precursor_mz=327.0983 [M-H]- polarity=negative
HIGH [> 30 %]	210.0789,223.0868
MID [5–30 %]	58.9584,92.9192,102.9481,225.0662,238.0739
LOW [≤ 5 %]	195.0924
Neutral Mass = 328.1059
Formula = C17H16N2O5
Fragments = 223.0868 C14H11N2O-
Smiles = COc1cc2c(cc1OC)nc(O)c1c(C)nc(C)c(C(=O)O)c12
Instrument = Orbitrap ID-X
Collision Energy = NCE 60%
